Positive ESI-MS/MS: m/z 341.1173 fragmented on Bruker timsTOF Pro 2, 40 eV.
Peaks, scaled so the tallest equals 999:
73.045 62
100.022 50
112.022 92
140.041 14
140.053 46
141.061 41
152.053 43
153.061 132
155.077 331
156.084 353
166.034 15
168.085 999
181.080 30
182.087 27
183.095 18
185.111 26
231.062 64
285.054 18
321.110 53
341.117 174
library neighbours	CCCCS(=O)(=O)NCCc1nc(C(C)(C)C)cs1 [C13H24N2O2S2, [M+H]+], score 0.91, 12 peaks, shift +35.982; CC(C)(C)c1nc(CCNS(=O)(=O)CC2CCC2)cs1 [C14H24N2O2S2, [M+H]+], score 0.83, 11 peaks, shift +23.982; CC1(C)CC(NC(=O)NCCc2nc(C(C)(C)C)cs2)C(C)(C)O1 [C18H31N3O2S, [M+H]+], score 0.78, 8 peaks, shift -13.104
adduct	[M+H]+
formula	C13H22F2N2O2S2
smiles	CC(F)(F)CCS(=O)(=O)NCCc1nc(C(C)(C)C)cs1
name	N-[2-(4-tert-butyl-1,3-thiazol-2-yl)ethyl]-3,3-difluorobutane-1-sulfonamide
